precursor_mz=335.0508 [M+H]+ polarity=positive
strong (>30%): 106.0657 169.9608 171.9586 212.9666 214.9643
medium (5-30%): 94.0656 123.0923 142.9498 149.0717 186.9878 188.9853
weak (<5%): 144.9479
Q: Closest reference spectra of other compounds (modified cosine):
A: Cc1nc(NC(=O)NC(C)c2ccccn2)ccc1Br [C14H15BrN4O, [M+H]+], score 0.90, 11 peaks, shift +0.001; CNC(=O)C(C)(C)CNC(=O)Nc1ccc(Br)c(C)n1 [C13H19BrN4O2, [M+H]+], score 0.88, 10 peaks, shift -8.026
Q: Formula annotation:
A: C14H15BrN4O
Q: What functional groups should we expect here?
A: urea, pyridine, aryl bromide
Q: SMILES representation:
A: Cc1nc(NC(=O)NCCc2ccccn2)ccc1Br
Q: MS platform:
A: Bruker timsTOF Pro 2
Q: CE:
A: 40 eV
Q: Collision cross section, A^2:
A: 168.6
